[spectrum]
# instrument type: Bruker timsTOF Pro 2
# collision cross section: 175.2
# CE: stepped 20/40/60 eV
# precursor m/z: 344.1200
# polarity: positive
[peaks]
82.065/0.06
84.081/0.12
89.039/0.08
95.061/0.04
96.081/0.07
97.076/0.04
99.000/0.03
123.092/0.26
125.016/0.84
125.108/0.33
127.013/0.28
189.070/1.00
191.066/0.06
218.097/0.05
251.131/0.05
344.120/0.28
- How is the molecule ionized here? [M+H]+
- Fragmentation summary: 218.097 C8H16N3O2S+, 125.108 C7H13N2+, 125.016 C7H6Cl+, 123.092 C7H11N2+, 96.081 C6H10N+, 89.039 C7H5+, 84.081 C5H10N+, 82.065 C5H8N+
- m/z 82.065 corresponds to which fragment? C5H8N+
- The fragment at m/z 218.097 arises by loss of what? C7H7Cl
- Fingerprint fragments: 125.016 = chlorobenzyl
- Assigned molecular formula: C15H22ClN3O2S
- functional_groups: tertiary amine; sulfonamide; benzene ring; piperazine; pyrrolidine; aryl chloride
- Enter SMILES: CN(Cc1ccc(Cl)cc1)S(=O)(=O)N1CCN2CCCC2C1
